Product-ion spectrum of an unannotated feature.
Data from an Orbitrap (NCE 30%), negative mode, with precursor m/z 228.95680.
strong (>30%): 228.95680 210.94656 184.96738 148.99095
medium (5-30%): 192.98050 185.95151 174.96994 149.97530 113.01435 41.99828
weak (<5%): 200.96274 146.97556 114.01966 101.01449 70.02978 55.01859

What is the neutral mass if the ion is [M-H]-? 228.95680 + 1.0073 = 229.9641 Da.
Exam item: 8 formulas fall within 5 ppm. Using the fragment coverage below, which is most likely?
C7H4ClN2O3P -3.2 ppm, 92%
C8H4Cl2N2O2 -3.9 ppm, 92%
C5H7ClO6S -4.8 ppm, 78%
Coverage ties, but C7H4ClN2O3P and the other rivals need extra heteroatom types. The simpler C8H4Cl2N2O2 is right (-3.9 ppm; RDBE 7).
Taking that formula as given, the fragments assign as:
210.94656 C8HCl2N2O-, loss of water (H2O)
192.98050 C8H2ClN2O2-, loss of hydrogen chloride (ClH)
184.96738 C7H3Cl2N2-, loss of CO2
148.99095 C7H2ClN2-, loss of CHClO2
113.01435 C7HN2-, loss of CH2Cl2O2
This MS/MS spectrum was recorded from O=Nc1c(O)[nH]c2c(Cl)c(Cl)ccc12, which has the formula C8H4Cl2N2O2.
Chemical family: Organoheterocyclic compounds > Indoles and derivatives > Hydroxyindoles
